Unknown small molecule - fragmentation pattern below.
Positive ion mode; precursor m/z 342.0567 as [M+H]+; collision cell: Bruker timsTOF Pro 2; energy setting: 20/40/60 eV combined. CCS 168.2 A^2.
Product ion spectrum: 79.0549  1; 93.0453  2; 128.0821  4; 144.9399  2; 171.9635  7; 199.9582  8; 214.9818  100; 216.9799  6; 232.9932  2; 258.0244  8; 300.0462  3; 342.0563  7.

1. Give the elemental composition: C12H16BrN5O2
2. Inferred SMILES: Cc1nc(CN(C)C(=O)c2[nH]nc(C(C)C)c2Br)no1
3. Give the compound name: 4-bromo-N-methyl-N-[(5-methyl-1,2,4-oxadiazol-3-yl)methyl]-3-(propan-2-yl)-1H-pyrazole-5-carboxamide
